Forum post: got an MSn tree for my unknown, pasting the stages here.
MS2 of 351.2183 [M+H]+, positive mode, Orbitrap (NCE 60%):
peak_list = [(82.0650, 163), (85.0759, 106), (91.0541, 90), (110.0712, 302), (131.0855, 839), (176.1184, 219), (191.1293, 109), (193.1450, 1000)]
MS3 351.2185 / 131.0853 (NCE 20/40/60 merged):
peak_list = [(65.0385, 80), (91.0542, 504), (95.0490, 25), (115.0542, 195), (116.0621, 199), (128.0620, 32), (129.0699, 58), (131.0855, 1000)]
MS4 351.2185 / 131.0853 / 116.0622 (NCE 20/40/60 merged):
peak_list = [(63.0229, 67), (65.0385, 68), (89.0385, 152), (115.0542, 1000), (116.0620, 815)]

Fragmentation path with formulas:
C21H27N4O+, minus C11H16N4O gives C10H11+, minus CH3 gives C9H8+
MolecularFormula: C21H26N4O
2D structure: O=C(Cc1ccc2c(c1)CCC2)N1CCC(c2nnc3n2CCC3)CC1
